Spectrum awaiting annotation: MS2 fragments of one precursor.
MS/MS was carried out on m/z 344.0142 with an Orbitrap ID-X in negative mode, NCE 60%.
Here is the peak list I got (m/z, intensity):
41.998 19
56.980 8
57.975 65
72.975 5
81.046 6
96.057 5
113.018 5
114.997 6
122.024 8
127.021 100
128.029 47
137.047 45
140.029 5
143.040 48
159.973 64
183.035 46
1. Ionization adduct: [M-H]-
2. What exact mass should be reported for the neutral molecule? 345.0218
3. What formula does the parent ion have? C12H12Cl2N5OS-
4. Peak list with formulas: 159.973 C6H4Cl2N-; 143.040 C4H7N4S-; 128.029 C4H6N3S-; 127.021 C4H5N3S-; 57.975 CNS-
5. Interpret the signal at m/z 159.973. C6H4Cl2N-
6. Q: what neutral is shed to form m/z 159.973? C6H8N4OS
7. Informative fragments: 41.998 = cyanate
8. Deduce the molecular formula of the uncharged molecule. C12H13Cl2N5OS
9. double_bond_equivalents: 8
10. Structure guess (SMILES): CCc1nnc(SCC(=O)Nc2cc(Cl)cc(Cl)c2)n1N
